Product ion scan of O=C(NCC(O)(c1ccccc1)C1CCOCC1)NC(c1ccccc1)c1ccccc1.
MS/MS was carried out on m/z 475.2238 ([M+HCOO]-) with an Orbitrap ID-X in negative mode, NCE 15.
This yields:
475.223 : 7
429.218 : 100
246.112 : 7
220.133 : 3
208.076 : 5
44.998 : 20
